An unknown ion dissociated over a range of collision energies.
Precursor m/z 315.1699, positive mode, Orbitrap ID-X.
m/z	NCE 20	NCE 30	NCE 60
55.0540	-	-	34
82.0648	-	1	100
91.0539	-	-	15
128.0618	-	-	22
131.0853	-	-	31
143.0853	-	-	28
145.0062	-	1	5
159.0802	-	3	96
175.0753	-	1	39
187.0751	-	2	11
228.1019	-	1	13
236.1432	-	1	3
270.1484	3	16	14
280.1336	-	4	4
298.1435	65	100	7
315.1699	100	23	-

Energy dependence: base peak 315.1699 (C18H23N2O3+) at low CE -> 82.0648 (C5H8N+) at high CE.
Adduct	[M+H]+
Formula	C18H22N2O3
Class	Coumarins and derivatives
Smiles	Cc1ccc2c(CN3CCC(C(N)=O)CC3)cc(=O)oc2c1C
